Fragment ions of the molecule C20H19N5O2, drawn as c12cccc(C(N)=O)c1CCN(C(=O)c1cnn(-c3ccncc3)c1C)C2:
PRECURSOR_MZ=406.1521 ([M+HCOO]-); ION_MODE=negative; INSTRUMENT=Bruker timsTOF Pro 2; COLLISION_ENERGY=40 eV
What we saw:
93.0442 (346, C5H5N2-), 158.0626 (598, C10H8NO-), 158.0729 (999, C9H8N3-), 161.1617 (22), 173.0720 (126, C10H9N2O-), 183.0633 (128), 201.0718 (97), 360.1475 (164, C20H18N5O2-)
